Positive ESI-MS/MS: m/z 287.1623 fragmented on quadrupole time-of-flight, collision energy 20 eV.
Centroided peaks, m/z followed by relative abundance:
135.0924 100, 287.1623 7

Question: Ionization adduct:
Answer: [M+H]+
Question: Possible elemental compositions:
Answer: C13H22F4O2 (-2.0 ppm), C14H18N6O (+2.8 ppm), C16H24F2S (-5.8 ppm), C19H20F2 (+6.0 ppm), C18H22O3 (-6.5 ppm); 20 CHNOPSFCl formulas within 10 ppm
Question: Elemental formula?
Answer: C14H18N6O
Question: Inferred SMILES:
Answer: Cn1cc2c(n1)CCCC2NC(=O)c1cn(C2CC2)nn1
